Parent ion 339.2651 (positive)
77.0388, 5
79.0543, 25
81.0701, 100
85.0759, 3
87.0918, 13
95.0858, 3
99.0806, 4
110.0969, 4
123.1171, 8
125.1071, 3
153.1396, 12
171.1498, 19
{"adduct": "[M+H]+", "candidate_formulas": "C12H34N8OS (+0.6 ppm), C19H34N2O3 (+2.6 ppm), C17H31FN6 (-4.7 ppm), C12H31FN8O2 (+7.2 ppm), C17H33F3N2O (+9.8 ppm); 13 CHNOPSFCl formulas within 10 ppm", "formula": "C19H34N2O3", "precursor_ion": "C19H35N2O3+", "rdbe": "4", "smiles": "CCC(C(=O)N1CCN(C2CCCC2O)CC1)C1(O)CCCCC1", "instrument": "Bruker timsTOF Pro 2", "collision_energy": "60 eV", "ccs": "180.6"}
